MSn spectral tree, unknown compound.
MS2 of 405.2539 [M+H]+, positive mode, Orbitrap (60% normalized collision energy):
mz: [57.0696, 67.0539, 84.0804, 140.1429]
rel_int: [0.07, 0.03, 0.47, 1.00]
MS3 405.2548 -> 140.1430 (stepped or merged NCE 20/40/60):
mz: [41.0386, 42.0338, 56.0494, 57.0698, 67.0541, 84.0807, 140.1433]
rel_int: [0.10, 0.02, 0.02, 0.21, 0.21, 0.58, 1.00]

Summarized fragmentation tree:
C26H33N2O2+ -(C17H15NO2)-> C9H18N+
Elemental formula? C26H32N2O2
Elucidated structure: CC(C)CN1C(=O)c2ccccc2C(C(=O)NCCc2ccccc2)C12CCCC2
Exam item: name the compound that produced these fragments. EiM08-30860
